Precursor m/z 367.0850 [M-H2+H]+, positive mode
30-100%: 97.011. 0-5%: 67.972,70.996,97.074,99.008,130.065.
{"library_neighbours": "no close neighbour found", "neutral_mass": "368.0943", "candidate_formulas": "C9H20Cl2F2N6O3 (-2.2 ppm), C18H16N4O3S (-2.5 ppm), C19H22Cl2O3 (-3.3 ppm), C18H21FO3S2 (+4.8 ppm), C20H20Cl2F2 (+6.4 ppm); 143 CHNOPSFCl formulas within 10 ppm", "formula": "C18H16N4O3S", "smiles": "O=C(O)C1Cc2ccccc2CN1C(=O)c1cn(Cc2cccs2)nn1", "instrument": "Bruker timsTOF Pro 2", "collision_energy": "60 eV", "ccs": "187.9"}
